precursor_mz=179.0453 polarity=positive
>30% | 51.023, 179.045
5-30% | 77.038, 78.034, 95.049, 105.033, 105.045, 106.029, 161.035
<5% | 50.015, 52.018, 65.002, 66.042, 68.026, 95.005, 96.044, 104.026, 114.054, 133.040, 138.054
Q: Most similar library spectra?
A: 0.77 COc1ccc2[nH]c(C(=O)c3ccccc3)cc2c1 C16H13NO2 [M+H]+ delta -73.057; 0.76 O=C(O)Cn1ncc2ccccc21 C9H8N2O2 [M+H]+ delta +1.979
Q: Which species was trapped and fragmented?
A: [M+H]+
Q: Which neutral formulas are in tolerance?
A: C8H6N2O3 (+1.0 ppm), C6H8F2N2S (+2.2 ppm)
Q: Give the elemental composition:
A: C8H6N2O3
Q: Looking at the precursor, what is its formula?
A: C8H7N2O3+
Q: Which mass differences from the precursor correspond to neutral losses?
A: H2O (water) to 161.035
Q: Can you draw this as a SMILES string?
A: O=C(O)c1cc(-c2ccco2)[nH]n1
Q: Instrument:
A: Orbitrap ID-X, MSn scans merged into one pseudo-MS2
Q: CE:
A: NCE 20/40/45/60 merged
